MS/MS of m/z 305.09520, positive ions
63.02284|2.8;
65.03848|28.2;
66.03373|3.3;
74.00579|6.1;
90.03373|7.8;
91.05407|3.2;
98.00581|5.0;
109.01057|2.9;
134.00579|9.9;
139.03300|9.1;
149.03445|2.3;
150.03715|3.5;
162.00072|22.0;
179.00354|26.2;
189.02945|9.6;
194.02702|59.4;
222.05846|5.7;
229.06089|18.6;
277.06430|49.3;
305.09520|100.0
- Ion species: [M+H]+
- State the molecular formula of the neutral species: C15H16N2O3S
- Assign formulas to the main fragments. 277.06430 C13H13N2O3S+, 229.06089 C12H9N2O3+, 65.03848 C5H5+
- What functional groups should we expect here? ester, thioether, benzene ring, pyrimidine
- Write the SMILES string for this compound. CCOC(=O)c1ccc(Oc2cc(C)nc(SC)n2)cc1
- Which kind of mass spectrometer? Orbitrap ID-X, MSn scans merged into one pseudo-MS2
- Energy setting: merged NCE 20/40/45/60
